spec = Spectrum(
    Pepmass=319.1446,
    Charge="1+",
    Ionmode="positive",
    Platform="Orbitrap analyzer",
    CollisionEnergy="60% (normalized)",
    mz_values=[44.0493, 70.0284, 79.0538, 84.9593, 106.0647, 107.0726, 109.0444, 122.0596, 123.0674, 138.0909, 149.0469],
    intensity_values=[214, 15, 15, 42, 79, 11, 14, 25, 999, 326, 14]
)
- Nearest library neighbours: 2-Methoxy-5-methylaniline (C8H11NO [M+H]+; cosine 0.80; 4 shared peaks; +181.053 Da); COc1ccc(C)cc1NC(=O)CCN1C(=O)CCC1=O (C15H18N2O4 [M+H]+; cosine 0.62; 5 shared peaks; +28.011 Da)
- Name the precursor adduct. [M+H]+
- Which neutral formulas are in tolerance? C9H23FN4O5S (0.0 ppm), C17H19FN2O3 (-2.0 ppm), C9H21ClF2N6O2 (-2.9 ppm); 24 CHNOPSFCl formulas within 5 ppm
- Provide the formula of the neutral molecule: C17H19FN2O3
- Note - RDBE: 9
- Structure, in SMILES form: COc1ccc(C)cc1NC(=O)NCCOc1ccc(F)cc1
